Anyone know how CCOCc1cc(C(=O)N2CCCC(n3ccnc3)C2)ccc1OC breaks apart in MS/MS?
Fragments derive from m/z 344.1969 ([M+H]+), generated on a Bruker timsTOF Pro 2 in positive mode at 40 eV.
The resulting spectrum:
119.0495 8
149.0603 21
193.0868 100
215.0821 10
CCS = 177.9
